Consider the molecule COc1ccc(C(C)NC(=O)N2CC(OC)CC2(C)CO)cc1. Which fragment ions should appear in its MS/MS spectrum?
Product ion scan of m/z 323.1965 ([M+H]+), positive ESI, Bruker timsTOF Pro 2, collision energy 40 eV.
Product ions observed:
77.0390 (3, C6H5+), 79.0548 (6, C6H7+), 96.0812 (10, C6H10N+), 97.0653 (3, C6H9O+), 103.0546 (6, C8H7+), 105.0704 (23, C8H9+), 114.0920 (3, C6H12NO+), 120.0574 (5, C8H8O+), 128.1073 (3, C7H14NO+), 135.0808 (100, C9H11O+), 146.1180 (11, C7H16NO2+), 172.0973 (3, C8H14NO3+)
Ion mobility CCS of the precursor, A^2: 180.9
